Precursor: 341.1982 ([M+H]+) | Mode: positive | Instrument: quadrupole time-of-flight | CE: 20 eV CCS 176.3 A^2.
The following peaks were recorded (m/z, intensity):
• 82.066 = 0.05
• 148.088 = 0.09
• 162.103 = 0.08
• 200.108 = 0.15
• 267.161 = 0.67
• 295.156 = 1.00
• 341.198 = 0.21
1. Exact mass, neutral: 340.1899
2. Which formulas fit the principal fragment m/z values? 295.156 C17H19N4O+; 267.161 C16H19N4+; 200.108 C13H14NO+
3. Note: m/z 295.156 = C17H19N4O+
4. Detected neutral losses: C2H6O (ethanol) to 295.156, C3H6O2 (C3H6O2 (methyl acetate or propionic acid)) to 267.161
5. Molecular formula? C19H24N4O2
6. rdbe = 10
7. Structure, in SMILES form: CCOC(C(=O)N1CCC(Nc2cccnn2)CC1)c1ccccc1
